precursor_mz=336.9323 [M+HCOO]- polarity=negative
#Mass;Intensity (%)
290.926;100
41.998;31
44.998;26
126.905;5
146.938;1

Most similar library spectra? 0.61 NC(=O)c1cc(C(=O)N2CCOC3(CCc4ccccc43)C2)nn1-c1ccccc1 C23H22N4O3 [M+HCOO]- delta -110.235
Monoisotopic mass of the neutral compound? 291.9345
What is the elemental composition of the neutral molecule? C7H5IN2O3
Give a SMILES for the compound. NC(=O)c1ccc(I)c([N+](=O)[O-])c1
Compound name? 4-Iodo-3-nitrobenzamide
MS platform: Orbitrap ID-X
Which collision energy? merged NCE 15/20/60
